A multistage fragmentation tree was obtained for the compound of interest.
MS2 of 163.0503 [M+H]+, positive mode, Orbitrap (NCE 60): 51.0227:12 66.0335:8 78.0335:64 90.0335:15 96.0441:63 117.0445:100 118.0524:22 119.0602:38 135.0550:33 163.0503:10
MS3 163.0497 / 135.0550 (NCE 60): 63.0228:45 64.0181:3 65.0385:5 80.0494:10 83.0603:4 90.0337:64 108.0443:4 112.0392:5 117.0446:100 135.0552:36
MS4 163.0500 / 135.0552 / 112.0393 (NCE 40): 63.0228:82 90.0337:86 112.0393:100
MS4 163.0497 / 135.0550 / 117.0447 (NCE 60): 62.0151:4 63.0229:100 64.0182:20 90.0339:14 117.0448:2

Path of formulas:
C8H7N2O2+, minus CO gives C7H7N2O+, minus H2O gives C7H5N2+
Neutral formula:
C8H6N2O2
Which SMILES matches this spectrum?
c1(C(=O)O)ccn2ccnc2c1
Compound:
Imidazo[1,2-a]pyridine-7-carboxylic acid
